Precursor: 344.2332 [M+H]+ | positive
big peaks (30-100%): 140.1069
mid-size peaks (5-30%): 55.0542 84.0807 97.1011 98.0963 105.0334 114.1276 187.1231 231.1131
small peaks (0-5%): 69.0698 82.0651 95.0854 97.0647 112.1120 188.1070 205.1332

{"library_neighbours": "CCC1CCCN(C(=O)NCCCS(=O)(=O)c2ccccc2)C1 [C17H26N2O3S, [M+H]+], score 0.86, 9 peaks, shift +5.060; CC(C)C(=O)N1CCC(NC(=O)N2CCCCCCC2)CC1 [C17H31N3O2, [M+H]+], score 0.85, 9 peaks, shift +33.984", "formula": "C20H29N3O2", "fragments": "140.1069 C8H14NO+; 114.1276 C7H16N+; 84.0807 C5H10N+", "groups": "amide; urea; benzene ring; piperidine; pyrrolidine", "smiles": "CC(C)C1CCCN1C(=O)NC1CCN(C(=O)c2ccccc2)CC1", "instrument": "Orbitrap ID-X", "collision_energy": "30% (normalized)"}
